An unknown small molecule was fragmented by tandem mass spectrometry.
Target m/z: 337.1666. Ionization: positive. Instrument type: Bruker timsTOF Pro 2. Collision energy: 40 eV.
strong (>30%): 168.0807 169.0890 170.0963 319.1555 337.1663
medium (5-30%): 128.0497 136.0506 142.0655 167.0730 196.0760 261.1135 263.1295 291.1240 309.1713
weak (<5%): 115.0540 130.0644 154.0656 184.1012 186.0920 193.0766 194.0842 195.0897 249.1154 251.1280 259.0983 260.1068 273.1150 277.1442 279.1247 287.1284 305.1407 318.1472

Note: [M+H]+ assumed; M = 337.1666 - 1.0073 = 336.1593 Da.
Against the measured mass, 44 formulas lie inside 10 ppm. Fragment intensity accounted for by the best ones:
C10H22FN8O2P +1.7 ppm, 97%
C19H20N4O2 +2.1 ppm, 98%
C12H17FN10O +6.7 ppm, 98%
Tie-break: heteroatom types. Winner C19H20N4O2 (+2.1 ppm, RDBE 12); runner-up C12H17FN10O needs more element kinds.
Which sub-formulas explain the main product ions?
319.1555 C19H19N4O+, loss of water (H2O)
170.0963 C12H12N+, loss of C7H9N3O2
169.0890 C12H11N+, loss of C7H10N3O2
168.0807 C12H10N+, loss of C7H11N3O2
167.0730 C12H9N+, loss of C7H12N3O2
The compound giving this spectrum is 2-cyclopropyl-N-[1-(2-methoxyethyl)-1H-pyrazol-3-yl]quinoline-4-carboxamide, C19H20N4O2, SMILES COCCn1ccc(NC(=O)c2cc(C3CC3)nc3ccccc23)n1.
